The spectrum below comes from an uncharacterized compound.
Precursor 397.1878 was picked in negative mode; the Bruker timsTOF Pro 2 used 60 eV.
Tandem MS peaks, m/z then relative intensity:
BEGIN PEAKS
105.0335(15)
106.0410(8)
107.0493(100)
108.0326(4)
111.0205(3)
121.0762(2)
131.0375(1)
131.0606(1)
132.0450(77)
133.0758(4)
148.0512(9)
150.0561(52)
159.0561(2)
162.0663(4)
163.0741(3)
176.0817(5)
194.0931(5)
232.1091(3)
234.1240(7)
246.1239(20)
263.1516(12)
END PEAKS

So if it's [M-H]-, the molecule itself is 397.1878 + 1.0073 = 398.1951 Da.
87 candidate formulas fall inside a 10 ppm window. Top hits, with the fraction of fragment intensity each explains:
C21H26N4O4 -0.8 ppm, 100%
C16H27ClN8O2 +1.3 ppm, 100%
C15H27N8O3P +1.8 ppm, 100%
Parsimony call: C21H26N4O4 (-0.8 ppm, RDBE 11) beats C16H27ClN8O2, which covers the fragments equally but needs more heteroatom kinds.
Interpreting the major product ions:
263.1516 C13H19N4O2-, loss of C8H6O2
246.1239 C13H16N3O2-, loss of C8H9NO2
234.1240 C12H16N3O2-, loss of C9H9NO2
150.0561 C8H8NO2-, loss of C13H17N3O2
148.0512 C7H6N3O-, loss of C14H19NO3
132.0450 C8H6NO-, loss of C13H19N3O3
107.0493 C7H7O-, loss of C14H18N4O3
106.0410 C5H4N3-, loss of C16H21NO4
105.0335 C7H5O-, loss of C14H20N4O3
Product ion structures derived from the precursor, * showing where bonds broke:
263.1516 *NCC1CCn2ncc(C(=O)N3CCOCC3)c2C1
246.1239 *CC1CCn2ncc(C(=O)N3CCOCC3)c2C1
234.1240 *C1CCn2ncc(C(=O)N3CCOCC3)c2C1
150.0561 *NC(=O)c1cccc(C)c1O
Answer: C21H26N4O4, Cc1cccc(C(=O)NCC2CCn3ncc(C(=O)N4CCOCC4)c3C2)c1O
